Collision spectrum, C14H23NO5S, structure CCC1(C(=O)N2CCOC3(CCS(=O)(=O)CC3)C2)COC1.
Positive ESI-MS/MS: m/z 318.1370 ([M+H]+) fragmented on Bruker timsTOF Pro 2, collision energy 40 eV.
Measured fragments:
<pre>
318.138,100 C14H24NO5S+
163.043,48 C6H11O3S+
81.071,30 C6H9+
83.050,19 C5H7O+
79.055,17 C6H7+
145.033,13 C6H9O2S+
166.087,9 C9H12NO2+
218.086,9 C9H16NO3S+
70.030,8 C3H4NO+
99.027,7 C5H7S+
95.050,6 C6H7O+
288.127,6 C13H22NO4S+
</pre>
